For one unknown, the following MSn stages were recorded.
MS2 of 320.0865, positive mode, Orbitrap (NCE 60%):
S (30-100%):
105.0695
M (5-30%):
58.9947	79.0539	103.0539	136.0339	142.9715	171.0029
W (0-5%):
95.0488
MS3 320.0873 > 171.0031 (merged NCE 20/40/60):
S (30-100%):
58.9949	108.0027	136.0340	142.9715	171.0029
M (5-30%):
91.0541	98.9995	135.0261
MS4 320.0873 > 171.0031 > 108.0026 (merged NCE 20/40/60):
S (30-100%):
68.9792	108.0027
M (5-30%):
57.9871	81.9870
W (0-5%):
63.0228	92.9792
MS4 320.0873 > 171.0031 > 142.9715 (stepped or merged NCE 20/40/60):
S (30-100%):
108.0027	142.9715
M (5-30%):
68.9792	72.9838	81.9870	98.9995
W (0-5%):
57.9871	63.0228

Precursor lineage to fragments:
C17H19ClNOS+ -(C9H11NO)-> C8H8ClS+ -(C2H4Cl)-> C6H4S+
C17H19ClNOS+ -(C9H11NO)-> C8H8ClS+ -(C2H4)-> C6H4ClS+
Q: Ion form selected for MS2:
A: [M+H]+
Q: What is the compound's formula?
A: C17H18ClNOS
Q: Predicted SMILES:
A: CC(Sc1ccc(Cl)cc1)C(=O)NC(C)c1ccccc1
Q: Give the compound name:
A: 2-[(4-chlorophenyl)sulfanyl]-N-(1-phenylethyl)propanamide
